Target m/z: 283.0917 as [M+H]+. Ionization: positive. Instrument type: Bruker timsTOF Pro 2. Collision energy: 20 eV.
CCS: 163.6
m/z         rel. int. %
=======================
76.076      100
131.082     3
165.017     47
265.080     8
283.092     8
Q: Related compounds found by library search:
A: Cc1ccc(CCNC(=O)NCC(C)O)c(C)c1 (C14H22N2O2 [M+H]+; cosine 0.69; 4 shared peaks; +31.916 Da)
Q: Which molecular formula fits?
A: C13H15FN2O2S
Q: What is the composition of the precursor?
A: C13H16FN2O2S+
Q: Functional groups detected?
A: alcohol, urea, benzene ring, thiophene, aryl fluoride
Q: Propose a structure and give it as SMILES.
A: CC(O)CNC(=O)NCc1cc2cc(F)ccc2s1
